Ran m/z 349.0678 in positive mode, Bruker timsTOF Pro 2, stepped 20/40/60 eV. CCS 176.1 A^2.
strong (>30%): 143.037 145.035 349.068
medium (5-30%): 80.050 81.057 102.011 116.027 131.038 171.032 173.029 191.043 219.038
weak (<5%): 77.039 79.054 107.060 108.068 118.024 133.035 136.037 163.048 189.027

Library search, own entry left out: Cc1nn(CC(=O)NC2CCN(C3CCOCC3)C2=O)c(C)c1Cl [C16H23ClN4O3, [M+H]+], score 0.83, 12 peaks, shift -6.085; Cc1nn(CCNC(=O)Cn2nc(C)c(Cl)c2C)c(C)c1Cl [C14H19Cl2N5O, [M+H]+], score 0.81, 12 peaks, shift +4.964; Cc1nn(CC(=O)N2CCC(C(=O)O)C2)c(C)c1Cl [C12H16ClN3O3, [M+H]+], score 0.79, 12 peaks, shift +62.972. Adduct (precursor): [M+H]+. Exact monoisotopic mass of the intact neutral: 348.0601. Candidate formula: C13H12ClF3N4O2. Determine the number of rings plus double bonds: 8. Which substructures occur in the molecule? amide; pyridine; pyrazole; trifluoromethyl; aryl chloride. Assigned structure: c1(C(F)(F)F)c[nH]c(=O)c(NC(=O)Cn2nc(C)c(Cl)c2C)c1.
